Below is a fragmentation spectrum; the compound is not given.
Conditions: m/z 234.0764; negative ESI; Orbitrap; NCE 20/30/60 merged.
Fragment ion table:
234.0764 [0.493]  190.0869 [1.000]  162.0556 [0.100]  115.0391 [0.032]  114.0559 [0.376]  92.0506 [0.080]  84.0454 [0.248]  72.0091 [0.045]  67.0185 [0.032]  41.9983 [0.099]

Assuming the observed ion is [M-H]-, M is 234.0764 + 1.0073 = 235.0837 Da.
Formula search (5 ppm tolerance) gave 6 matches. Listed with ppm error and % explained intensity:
C7H14ClN5O2 +0.3 ppm, 44%
C6H14N5O3P +1.1 ppm, 49%
C10H15F2NOS -2.4 ppm, 23%
C12H13NO4 -3.3 ppm, 98%
Given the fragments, C12H13NO4 is the most plausible formula (-3.3 ppm; RDBE 7).
Product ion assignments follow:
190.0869 C11H12NO2-, loss of carbon dioxide (CO2)
162.0556 C9H8NO2-, loss of C3H4O2
114.0559 C5H8NO2-, loss of C7H4O2
84.0454 C4H6NO-, loss of C8H6O3
41.9983 CNO-, loss of C11H12O3; cyanate
Substructures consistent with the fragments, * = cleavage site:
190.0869 *c1cccc(NC(=O)C2CCCO2)c1
114.0559 *NC(=O)C1CCCO1
Formula C12H13NO4 - structure C1(C(=O)Nc2cccc(C(=O)O)c2)CCCO1.
